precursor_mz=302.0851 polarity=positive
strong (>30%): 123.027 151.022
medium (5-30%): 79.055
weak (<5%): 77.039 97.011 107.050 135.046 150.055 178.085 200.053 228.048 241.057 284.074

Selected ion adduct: [M+H]+. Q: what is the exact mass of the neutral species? 301.0773. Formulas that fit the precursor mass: C9H15N7OS2 (-0.4 ppm), C7H17FN5O3PS (+1.5 ppm), C16H15NO3S (+1.9 ppm), C16H12FNO4 (+9.3 ppm); 45 CHNOPSFCl formulas within 10 ppm. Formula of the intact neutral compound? C16H15NO3S. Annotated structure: Cc1ccc(C(=O)O)cc1NC(=O)c1sccc1C1CC1. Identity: 3-(3-cyclopropylthiophene-2-amido)-4-methylbenzoic acid. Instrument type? Bruker timsTOF Pro 2. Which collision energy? 40 eV. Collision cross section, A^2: 168.7.
